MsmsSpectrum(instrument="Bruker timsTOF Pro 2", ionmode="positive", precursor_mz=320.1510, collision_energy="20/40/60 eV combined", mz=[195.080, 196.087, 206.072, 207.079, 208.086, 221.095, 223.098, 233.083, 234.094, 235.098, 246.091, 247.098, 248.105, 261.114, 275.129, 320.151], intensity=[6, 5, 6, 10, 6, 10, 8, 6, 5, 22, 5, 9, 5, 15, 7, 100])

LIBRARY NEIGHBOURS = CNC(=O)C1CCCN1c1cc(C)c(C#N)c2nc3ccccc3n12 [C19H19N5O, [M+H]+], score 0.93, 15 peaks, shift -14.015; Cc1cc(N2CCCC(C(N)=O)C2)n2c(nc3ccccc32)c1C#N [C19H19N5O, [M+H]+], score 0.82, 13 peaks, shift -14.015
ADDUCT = [M+H]+
CANDIDATE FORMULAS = C15H26FNOS2 (-0.8 ppm), C18H17N5O (+1.3 ppm), C10H18F5N5O (+1.8 ppm), C9H23ClFN5O4 (+4.6 ppm), C12H19F2N5O3 (-5.9 ppm); 34 CHNOPSFCl formulas within 10 ppm
FORMULA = C18H17N5O
FRAGMENTS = 275.129 C17H15N4+; 261.114 C16H13N4+; 247.098 C15H11N4+; 235.098 C14H11N4+; 233.083 C14H9N4+; 223.098 C13H11N4+; 208.086 C13H10N3+; 206.072 C13H8N3+
RDBE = 13
SMILES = Cc1cc(N2CCCC2C(N)=O)n2c(nc3ccccc32)c1C#N
